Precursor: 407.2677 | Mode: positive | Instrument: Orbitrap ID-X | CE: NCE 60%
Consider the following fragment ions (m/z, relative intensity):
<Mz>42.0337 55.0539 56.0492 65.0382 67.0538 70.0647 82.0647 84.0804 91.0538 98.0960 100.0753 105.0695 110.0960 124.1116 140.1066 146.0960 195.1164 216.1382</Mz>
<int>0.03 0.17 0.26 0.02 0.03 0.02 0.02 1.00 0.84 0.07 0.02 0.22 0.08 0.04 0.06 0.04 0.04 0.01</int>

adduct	[M+H]+
candidate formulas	C21H35ClN6 (-1.8 ppm), C18H38N4O4S (-2.3 ppm), C23H38ClF3 (-2.4 ppm), C26H34N2O2 (-4.0 ppm), C14H34N10O2S (+4.3 ppm); 19 CHNOPSFCl formulas within 5 ppm
formula	C26H34N2O2
fragments	105.0695 C8H9+; 91.0538 C7H7+; 84.0804 C5H10N+; 56.0492 C3H6N+; 55.0539 C4H7+
diagnostic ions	91.0538 = benzyl/tropylium; 84.0804 = tetrahydropyridinium (piperidine type)
smiles	Cc1cccc(CC(=O)N2CCC(N3CCCC3COCc3ccccc3)CC2)c1
